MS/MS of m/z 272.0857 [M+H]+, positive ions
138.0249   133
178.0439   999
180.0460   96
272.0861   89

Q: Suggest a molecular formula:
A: C14H13N3OS
Q: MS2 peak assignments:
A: 178.0439 C8H8N3S+
Q: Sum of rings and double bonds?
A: 10
Q: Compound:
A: 4-(1-methyl-1H-pyrazol-4-yl)-2-(phenoxymethyl)-1,3-thiazole
Q: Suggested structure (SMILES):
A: Cn1cc(-c2csc(COc3ccccc3)n2)cn1
Q: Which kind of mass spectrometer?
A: Bruker timsTOF Pro 2
Q: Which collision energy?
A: 20 eV
Q: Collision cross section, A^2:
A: 163.0
